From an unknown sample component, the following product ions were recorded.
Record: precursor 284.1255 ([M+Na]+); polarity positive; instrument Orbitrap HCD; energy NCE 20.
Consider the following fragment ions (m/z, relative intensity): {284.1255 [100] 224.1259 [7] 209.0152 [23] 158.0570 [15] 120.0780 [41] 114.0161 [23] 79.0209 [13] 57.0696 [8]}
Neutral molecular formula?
C15H19NO3
Which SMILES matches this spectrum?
Cc1ccccc1C(=O)NC1(C(=O)O)CCCCC1
